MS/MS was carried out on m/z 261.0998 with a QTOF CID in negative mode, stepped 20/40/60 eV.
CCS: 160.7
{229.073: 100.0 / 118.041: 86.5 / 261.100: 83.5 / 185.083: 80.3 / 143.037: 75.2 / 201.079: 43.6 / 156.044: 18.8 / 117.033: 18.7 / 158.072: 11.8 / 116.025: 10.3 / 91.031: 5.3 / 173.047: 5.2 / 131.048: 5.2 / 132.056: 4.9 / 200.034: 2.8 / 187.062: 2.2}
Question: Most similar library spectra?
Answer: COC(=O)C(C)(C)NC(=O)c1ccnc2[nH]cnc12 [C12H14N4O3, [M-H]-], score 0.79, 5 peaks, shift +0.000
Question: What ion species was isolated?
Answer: [M-H]-
Question: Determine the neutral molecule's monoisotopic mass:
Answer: 262.1066
Question: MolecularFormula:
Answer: C12H14N4O3
Question: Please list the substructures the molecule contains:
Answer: ester; amide; methoxy; pyridine; imidazole
Question: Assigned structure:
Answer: CCC(NC(=O)c1ccnc2[nH]cnc12)C(=O)OC
